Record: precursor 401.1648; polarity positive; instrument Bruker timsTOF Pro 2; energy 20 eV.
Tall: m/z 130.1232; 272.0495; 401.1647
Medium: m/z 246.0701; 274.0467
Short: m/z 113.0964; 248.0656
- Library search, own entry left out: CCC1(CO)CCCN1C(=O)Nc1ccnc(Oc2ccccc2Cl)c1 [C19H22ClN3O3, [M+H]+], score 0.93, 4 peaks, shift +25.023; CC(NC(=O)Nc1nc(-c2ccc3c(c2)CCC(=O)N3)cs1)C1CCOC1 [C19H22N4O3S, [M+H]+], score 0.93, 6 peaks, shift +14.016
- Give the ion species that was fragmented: [M+H]+
- Uncharged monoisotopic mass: 400.1569
- Formulas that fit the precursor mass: C13H24N10OS2 (-0.2 ppm), C20H24N4O3S (+1.5 ppm), C18H31Cl2FO4 (-2.0 ppm), C16H28Cl2F2N4O (-8.2 ppm); 131 CHNOPSFCl formulas within 10 ppm
- What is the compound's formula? C20H24N4O3S
- For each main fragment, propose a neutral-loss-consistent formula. 272.0495 C13H10N3O2S+; 246.0701 C12H12N3OS+; 130.1232 C7H16NO+; 113.0964 C7H13O+
- What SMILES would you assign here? c1(-c2ccc3c(c2)CCC(=O)N3)csc(NC(=O)NCC2(C)CCOCC2)n1
